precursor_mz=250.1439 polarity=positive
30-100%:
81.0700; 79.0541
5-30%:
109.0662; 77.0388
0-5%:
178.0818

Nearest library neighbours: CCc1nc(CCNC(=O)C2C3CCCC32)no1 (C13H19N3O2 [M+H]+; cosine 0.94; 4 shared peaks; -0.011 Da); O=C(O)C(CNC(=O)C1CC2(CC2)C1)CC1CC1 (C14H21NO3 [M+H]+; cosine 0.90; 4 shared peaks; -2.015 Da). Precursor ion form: [M+H]+. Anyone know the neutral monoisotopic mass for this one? 249.1365. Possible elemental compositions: C14H19NO3 (+0.5 ppm), C7H19N7OS (-2.2 ppm), C11H20FNO4 (-4.1 ppm), C8H20N5O2P (+4.7 ppm), C12H16FN5 (-9.4 ppm); 8 CHNOPSFCl formulas within 10 ppm. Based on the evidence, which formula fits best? C14H19NO3. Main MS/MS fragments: 109.0662 C7H9O+, 81.0700 C6H9+, 79.0541 C6H7+, 77.0388 C6H5+. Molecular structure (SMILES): C(=O)(NC1CC1C1CC1C(=O)O)C12CCCC1C2. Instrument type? Bruker timsTOF Pro 2. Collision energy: 60 eV. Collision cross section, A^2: 156.2.
